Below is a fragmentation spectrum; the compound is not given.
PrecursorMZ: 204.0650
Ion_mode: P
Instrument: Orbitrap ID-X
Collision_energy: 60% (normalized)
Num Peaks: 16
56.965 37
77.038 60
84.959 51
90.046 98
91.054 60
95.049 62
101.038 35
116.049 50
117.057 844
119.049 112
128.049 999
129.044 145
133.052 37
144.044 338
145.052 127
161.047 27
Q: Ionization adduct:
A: [M+H]+
Q: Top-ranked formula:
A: C11H9NO3
Q: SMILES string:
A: C(=O)(O)c1c(OC)cnc2ccccc12
